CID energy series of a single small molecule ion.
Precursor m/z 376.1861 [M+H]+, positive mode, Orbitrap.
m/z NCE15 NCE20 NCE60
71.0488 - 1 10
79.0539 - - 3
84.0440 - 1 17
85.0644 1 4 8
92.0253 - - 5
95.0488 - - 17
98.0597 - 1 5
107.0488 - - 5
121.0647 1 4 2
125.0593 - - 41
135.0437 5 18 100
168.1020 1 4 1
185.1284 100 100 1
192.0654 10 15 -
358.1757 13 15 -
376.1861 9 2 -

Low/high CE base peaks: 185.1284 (C9H17N2O2+) / 135.0437 (C8H7O2+).
fragments: 358.1757 C19H24N3O4+, 192.0654 C10H10NO3+, 185.1284 C9H17N2O2+, 135.0437 C8H7O2+, 125.0593 C7H9O2+, 95.0488 C6H7O+, 84.0440 C4H6NO+, 71.0488 C4H7O+
formula: C19H25N3O5
smiles: C1(C2NC(=O)CCC2NC(=O)CNC(=O)c2cccc(OC)c2)CCCO1
